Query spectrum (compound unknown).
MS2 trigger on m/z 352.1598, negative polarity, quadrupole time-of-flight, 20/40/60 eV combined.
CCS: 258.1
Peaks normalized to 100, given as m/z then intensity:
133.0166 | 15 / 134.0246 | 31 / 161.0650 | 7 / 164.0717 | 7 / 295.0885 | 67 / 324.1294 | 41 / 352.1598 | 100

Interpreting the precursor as [M-H]- gives M = 352.1598 + 1.0073, i.e. 353.1671 Da.
Filtering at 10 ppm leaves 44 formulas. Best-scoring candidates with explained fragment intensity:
C18H27NO4S +2.8 ppm, 100%
C11H22ClF2N9 +4.5 ppm, 100%
C19H20FN5O +5.3 ppm, 100%
C19H28FNS2 +6.7 ppm, 100%
C18H24FNO5 +9.1 ppm, 100%
Candidates C18H27NO4S and C11H22ClF2N9 explain the spectrum equally; C18H27NO4S is correct (+2.8 ppm, RDBE 6).
Observed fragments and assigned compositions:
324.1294 C16H22NO4S-, loss of ethylene (C2H4)
295.0885 C14H17NO4S-, loss of C4H9
164.0717 C9H10NO2-, loss of C9H16O2S
161.0650 C7H13O2S-, loss of C11H13NO2
Substructures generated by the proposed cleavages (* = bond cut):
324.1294 *Oc1ccc2c(c1)C(NS(=O)(=O)CC1CCCCC1)CCO2
164.0717 *NC1CCOc2ccc(O*)cc21
161.0650 *S(=O)(=O)CC1CCCCC1
The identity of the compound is CCOc1ccc2c(c1)C(NS(=O)(=O)CC1CCCCC1)CCO2, formula C18H27NO4S.
